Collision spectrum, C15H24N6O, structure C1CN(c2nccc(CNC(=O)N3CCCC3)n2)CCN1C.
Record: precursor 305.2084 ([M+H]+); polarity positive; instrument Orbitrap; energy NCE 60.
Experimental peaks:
55.0542 <0.17> [C4H7+] 58.0651 <0.15> [C3H8N+] 98.0600 <0.10> [C5H8NO+] 133.0635 <0.09> [C7H7N3+] 134.0713 <0.18> [C7H8N3+] 135.0792 <0.07> [C7H9N3+] 149.0822 <0.11> [C7H9N4+] 177.0772 <1.00> [C8H9N4O+]
